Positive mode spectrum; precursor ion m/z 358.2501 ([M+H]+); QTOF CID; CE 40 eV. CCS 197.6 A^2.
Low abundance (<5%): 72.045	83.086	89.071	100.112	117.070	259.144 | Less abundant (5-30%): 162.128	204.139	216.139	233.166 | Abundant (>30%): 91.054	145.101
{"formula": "C21H31N3O2", "groups": "amide; urea; benzene ring", "smiles": "O=C(CCNC(=O)NC1CCCCC1)NCC1(c2ccccc2)CCC1", "name": "3-[(cyclohexylcarbamoyl)amino]-N-[(1-phenylcyclobutyl)methyl]propanamide"}
